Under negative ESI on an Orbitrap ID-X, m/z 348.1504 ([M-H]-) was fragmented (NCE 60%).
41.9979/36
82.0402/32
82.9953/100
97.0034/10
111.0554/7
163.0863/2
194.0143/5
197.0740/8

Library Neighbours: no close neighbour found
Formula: C16H23N5O2S
Fragments: 41.9979 CNO-
Groups: amide, urea, thiophene, pyrazole
Smiles: CCCn1nccc1NC(=O)NC(CC)C(=O)NCc1cccs1
